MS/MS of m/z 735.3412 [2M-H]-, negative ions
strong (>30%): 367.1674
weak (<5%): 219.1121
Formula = C21H24N2O4
Fragments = 367.1674 C21H23N2O4-
Smiles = Cc1c(NC(=O)CCc2ccccc2O)cccc1C(=O)N1CCOCC1
Instrument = Bruker timsTOF Pro 2
Collision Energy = 20 eV
Ccs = 264.9
